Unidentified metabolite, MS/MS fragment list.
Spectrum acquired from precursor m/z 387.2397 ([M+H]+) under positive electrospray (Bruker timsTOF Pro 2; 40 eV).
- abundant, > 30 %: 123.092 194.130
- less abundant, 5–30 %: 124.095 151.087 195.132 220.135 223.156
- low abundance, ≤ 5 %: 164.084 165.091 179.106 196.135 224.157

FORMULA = C21H30N4O3
SMILES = COc1cc2c(cc1OC)CN(CCNC(=O)Cc1c(C)nn(C)c1C)CC2
